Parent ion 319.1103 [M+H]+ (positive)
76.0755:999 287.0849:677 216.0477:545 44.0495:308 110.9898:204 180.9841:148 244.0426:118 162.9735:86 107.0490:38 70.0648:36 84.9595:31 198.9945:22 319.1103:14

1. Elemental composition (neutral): C16H18N2O3S
2. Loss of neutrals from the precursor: CH4O (methanol) to 287.0849
3. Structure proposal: COCCNC(=O)Cc1ccc(NC(=O)c2ccsc2)cc1
4. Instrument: Orbitrap ID-X
5. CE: NCE 30
